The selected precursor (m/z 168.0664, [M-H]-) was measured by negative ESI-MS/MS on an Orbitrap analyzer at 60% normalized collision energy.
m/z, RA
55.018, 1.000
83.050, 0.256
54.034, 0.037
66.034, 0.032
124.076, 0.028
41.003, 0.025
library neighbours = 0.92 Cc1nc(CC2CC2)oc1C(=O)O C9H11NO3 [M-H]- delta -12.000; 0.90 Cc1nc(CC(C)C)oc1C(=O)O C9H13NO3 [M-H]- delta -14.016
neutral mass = 169.0739
candidate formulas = C6H13F2NS (0.0 ppm), C8H11NO3 (-1.3 ppm)
formula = C8H11NO3
smiles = Cc1nc(C(C)C)oc1C(=O)O
